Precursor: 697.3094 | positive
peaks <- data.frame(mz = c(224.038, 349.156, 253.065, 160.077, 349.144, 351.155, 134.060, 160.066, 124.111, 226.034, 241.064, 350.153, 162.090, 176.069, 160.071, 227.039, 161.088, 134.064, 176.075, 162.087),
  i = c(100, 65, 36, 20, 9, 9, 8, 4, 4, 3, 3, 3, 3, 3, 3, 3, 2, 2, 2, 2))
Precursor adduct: [2M+H]+
What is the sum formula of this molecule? C18H24N2O3S
Identify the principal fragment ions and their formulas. 241.064 C10H13N2O3S+; 224.038 C10H10NO3S+; 160.077 C10H10NO+; 134.060 C8H8NO+; 124.111 C8H14N+
Predicted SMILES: c1cc(S(=O)(=O)NCCC2=CCCCC2)cc2c1N(C(C)=O)CC2
Name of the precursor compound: 1-acetyl-N-[2-(cyclohex-1-en-1-yl)ethyl]-2,3-dihydro-1H-indole-5-sulfonamide
Instrument: Bruker timsTOF Pro 2
Collision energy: 20/40/60 eV combined
Collision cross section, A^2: 255.3
